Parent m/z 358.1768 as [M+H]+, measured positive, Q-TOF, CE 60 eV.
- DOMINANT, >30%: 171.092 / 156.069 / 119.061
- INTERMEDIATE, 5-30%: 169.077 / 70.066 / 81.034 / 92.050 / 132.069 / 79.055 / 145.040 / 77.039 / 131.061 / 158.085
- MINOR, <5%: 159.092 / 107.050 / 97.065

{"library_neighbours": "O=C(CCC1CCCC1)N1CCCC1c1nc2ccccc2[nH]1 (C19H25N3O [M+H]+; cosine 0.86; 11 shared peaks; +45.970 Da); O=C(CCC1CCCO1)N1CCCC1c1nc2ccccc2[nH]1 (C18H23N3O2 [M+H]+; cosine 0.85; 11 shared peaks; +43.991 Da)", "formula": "C19H23N3O4", "diagnostic_ions": "77.039 = phenyl, 70.066 = pyrrolinium (proline/pyrrolidine immonium)", "smiles": "N1(C(=O)C2COC(CCC(=O)O)C2)CCCC1c1nc2ccccc2[nH]1"}
